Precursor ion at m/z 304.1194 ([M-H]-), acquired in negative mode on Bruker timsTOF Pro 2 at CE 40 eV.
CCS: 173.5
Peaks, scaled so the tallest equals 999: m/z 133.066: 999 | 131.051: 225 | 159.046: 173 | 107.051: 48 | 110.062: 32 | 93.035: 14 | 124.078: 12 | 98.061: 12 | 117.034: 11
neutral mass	305.1263
precursor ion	C16H18NO5-
fragments	159.046 C10H7O2-; 133.066 C9H9O-; 131.051 C9H7O-; 110.062 C6H8NO-; 107.051 C7H7O-
formula	C16H19NO5
rdbe	8
groups	carboxylic acid; amide; benzene ring; morpholine
smiles	O=C(O)CC1CN(C(=O)C2COc3ccccc3C2)CCO1
